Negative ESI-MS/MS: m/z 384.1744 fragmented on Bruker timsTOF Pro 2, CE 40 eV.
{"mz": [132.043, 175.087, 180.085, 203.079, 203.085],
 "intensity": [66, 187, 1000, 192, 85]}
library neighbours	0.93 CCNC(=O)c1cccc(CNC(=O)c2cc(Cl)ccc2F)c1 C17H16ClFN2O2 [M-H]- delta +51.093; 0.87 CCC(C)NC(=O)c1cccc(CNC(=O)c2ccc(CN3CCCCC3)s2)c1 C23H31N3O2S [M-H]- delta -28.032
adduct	[M-H]-
formula	C21H27N3O2S
fragments	180.085 C10H14NS-, 175.087 C10H11N2O-
groups	amide, tertiary amine, benzene ring, piperidine, thiophene
smiles	C(=O)(NCC)c1cccc(CNC(=O)c2ccc(CN3CCCCC3)s2)c1
